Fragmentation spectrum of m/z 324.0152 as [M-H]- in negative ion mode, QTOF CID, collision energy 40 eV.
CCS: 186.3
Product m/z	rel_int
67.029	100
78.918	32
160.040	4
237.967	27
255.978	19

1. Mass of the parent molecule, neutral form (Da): 325.0226
2. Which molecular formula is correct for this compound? C13H13BrFN3O
3. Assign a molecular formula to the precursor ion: C13H12BrFN3O-
4. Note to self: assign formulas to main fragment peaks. 255.978 C10H8BrFNO-, 237.967 C10H6BrFN-, 78.918 Br-, 67.029 C3H3N2-
5. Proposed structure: Cc1cc(F)c(Br)cc1NC(=O)CCn1cccn1
